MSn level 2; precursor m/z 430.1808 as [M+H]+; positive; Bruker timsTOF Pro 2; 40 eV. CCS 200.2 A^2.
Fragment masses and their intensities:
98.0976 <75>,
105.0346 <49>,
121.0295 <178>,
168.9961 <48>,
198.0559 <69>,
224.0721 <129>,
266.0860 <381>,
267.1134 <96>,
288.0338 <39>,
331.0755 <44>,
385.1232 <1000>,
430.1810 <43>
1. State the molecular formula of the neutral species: C22H27N3O4S
2. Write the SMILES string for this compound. CN(C)C(=O)c1ccc(NC(=O)c2cccc(S(=O)(=O)N3CCCCCC3)c2)cc1
